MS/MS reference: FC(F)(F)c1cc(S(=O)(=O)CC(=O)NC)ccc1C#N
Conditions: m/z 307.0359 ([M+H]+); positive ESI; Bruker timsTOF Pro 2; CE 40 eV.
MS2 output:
[73.053 | 66; 98.062 | 22; 125.018 | 36; 170.021 | 999; 170.025 | 128; 172.024 | 45; 188.029 | 44; 198.021 | 119; 198.027 | 384; 198.033 | 64]
Collision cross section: 167.1
